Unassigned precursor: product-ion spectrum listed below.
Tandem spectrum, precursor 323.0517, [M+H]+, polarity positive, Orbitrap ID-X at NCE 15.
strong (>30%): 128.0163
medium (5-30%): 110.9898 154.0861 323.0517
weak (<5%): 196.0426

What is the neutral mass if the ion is [M+H]+? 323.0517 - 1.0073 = 322.0444 Da.
Mass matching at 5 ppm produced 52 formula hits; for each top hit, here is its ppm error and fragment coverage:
C14H14N2O3S2 -0.5 ppm, 100%
C8H15N6O2PS2 +2.7 ppm, 100%
C11H12F2N2O5S +2.9 ppm, 100%
Parsimony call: C14H14N2O3S2 (-0.5 ppm, RDBE 9) beats C8H15N6O2PS2, which covers the fragments equally but needs more heteroatom kinds.
Observed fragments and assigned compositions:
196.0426 C9H10NO2S+, loss of C5H5NOS
154.0861 C8H12NO2+, loss of C6H3NOS2
128.0163 C5H6NOS+, loss of C9H9NO2S
110.9898 C5H3OS+, loss of C9H12N2O2S
Taken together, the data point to N-[(3,4-dimethoxyphenyl)carbamothioyl]thiophene-2-carboxamide (C14H14N2O3S2; c1cc(OC)c(OC)cc1NC(=S)NC(=O)c1cccs1).
